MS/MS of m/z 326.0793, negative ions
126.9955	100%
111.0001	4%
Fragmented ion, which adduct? [M-H]-
Formulas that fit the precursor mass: C9H18F4NO5P (+2.2 ppm), C15H18ClNO5 (-2.4 ppm), C16H16ClF2NO2 (+8.6 ppm), C9H18FN5O3S2 (+9.4 ppm), C12H15FN5O3P (-9.4 ppm); 68 CHNOPSFCl formulas within 10 ppm
Empirical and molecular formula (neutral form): C15H18ClNO5
Major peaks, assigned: 126.9955 C6H4ClO-, 111.0001 C6H4Cl-
Which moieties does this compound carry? carboxylic acid; amide; benzene ring; morpholine; aryl chloride
Structure, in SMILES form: CCCOc1ccc(Cl)cc1C(=O)N1CCOC(C(=O)O)C1
Instrument: Bruker timsTOF Pro 2
CE: 60 eV
Collision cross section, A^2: 171.6
